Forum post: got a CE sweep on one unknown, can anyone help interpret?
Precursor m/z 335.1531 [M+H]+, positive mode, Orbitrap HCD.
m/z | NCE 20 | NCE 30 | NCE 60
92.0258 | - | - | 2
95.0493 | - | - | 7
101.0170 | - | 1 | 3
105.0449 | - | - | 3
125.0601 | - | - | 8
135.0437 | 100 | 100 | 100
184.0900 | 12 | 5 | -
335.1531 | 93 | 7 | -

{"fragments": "184.0900 C8H14N3S+, 135.0437 C8H7O2+", "formula": "C16H22N4O2S", "smiles": "CCCCn1c(CNC(=O)c2ccc(OC)cc2)nnc1SC"}
